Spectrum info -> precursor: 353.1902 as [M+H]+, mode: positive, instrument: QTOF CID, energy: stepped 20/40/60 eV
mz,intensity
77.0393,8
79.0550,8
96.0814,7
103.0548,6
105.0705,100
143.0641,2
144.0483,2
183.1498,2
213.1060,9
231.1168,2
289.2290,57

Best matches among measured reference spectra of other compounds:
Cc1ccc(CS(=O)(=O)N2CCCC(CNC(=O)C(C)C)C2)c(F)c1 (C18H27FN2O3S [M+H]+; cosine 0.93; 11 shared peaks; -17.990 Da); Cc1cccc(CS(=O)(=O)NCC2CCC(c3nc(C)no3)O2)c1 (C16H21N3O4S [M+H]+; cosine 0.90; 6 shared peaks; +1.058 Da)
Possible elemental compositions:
C18H28N2O3S (+2.4 ppm), C16H30FO5P (+4.1 ppm), C10H24F4N6O3 (-4.8 ppm), C17H27F3O4 (-9.1 ppm); 46 CHNOPSFCl formulas within 10 ppm
From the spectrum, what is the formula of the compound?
C18H28N2O3S
Sum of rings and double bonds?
6
Canonical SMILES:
O=S(=O)(Cc1cccc(C)c1)N1CCCC(CNC(=O)C(C)C)C1
